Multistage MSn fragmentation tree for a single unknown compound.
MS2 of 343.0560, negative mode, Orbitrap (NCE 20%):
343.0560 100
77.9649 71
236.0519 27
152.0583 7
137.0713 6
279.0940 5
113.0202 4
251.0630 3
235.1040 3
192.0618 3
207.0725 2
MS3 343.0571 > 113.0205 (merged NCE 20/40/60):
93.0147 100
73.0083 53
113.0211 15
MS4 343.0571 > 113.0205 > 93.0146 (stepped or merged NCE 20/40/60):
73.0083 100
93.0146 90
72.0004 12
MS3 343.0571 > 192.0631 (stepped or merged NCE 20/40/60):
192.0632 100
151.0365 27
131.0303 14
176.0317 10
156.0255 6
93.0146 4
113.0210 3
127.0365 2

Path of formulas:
C14H13F2N2O4S- -(C8H10N2O4S)-> C6H3F2- -(FH)-> C6H2F-
C14H13F2N2O4S- -(C3H5NO4S)-> C11H8F2N-
ADDUCT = [M-H]-
FORMULA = C14H14F2N2O4S
SMILES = CCN1C=C(C(=O)OCc2cc(F)cc(F)c2)C(C)=NS1(=O)=O
NAME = 3,5-DIFLUOROBENZYL 2-ETHYL-5-METHYL-2H-1,2,6-THIADIAZINE-4-CARBOXYLATE 1,1-DIOXIDE
